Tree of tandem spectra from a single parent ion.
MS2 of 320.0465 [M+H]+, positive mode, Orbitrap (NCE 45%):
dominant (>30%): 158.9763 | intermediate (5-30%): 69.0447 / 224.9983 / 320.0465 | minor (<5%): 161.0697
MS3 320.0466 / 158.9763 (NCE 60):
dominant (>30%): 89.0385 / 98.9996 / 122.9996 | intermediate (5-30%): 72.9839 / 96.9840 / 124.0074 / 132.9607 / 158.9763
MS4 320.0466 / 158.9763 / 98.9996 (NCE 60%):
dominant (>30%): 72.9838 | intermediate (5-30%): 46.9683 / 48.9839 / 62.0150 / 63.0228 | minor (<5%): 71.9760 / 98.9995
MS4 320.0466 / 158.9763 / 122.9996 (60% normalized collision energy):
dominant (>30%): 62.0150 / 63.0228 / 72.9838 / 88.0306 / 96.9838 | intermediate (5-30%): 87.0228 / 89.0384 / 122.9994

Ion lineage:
C14H12Cl2N5+, minus C7H7N5 gives C7H5Cl2+, minus C2HCl gives C5H4Cl+
C14H12Cl2N5+, minus C7H7N5 gives C7H5Cl2+, minus ClH gives C7H4Cl+
{"formula": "C14H11Cl2N5", "smiles": "Clc1ccc(CNc2cc(-n3ccnc3)ncn2)c(Cl)c1", "name": "N-[(2,4-dichlorophenyl)methyl]-6-(1H-imidazol-1-yl)pyrimidin-4-amine"}
